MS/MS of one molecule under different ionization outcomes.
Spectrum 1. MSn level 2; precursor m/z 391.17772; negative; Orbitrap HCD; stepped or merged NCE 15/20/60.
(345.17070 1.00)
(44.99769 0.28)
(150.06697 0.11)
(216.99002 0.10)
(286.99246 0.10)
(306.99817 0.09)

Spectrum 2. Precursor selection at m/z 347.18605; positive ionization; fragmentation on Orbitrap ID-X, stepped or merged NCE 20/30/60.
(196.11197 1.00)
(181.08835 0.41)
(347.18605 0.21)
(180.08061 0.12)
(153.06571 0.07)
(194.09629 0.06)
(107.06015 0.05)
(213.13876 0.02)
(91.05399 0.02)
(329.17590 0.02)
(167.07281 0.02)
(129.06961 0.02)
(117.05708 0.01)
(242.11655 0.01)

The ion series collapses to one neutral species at 346.1795 from 391.17772 as [M+HCOO]-; 346.1788 from 347.18605 as [M+H]+.
Write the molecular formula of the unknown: C21H22N4O
Which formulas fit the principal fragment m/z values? from the [M+H]+ precursor, 196.11197 C14H14N+; 194.09629 C14H12N+; 181.08835 C13H11N+; 180.08061 C13H10N+; 107.06015 C6H7N2+
Propose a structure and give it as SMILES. Cc1ccc(CC(NC(=O)c2n[nH]c3c2CCC3)c2ccccn2)cc1
